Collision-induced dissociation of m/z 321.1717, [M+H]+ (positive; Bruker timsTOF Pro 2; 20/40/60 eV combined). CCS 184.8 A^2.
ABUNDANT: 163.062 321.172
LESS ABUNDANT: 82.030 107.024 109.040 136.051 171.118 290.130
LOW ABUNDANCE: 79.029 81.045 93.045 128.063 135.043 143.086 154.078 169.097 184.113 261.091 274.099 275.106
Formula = C19H20N4O
Smiles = CCc1ccc(C2=CCN(c3ncnc4onc(C)c34)CC2)cc1
Name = 4-(4-ethylphenyl)-1-{3-methyl-[1,2]oxazolo[5,4-d]pyrimidin-4-yl}-1,2,3,6-tetrahydropyridine
